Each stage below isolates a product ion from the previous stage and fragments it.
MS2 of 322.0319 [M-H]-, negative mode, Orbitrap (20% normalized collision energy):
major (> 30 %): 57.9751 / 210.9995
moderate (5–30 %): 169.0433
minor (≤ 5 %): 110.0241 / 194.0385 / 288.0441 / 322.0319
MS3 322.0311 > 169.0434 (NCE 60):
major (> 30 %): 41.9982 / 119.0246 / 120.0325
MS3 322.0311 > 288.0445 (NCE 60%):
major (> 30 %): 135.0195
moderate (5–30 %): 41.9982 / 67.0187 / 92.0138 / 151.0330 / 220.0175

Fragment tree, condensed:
C13H12N3O3S2- -(C6H3NO2S)-> C7H9N2OS-
C13H12N3O3S2- -(H2S)-> C13H10N3O3S-
formula: C13H13N3O3S2
smiles: Cc1sc(NC(=S)NC(=O)c2ccco2)c(C(N)=O)c1C
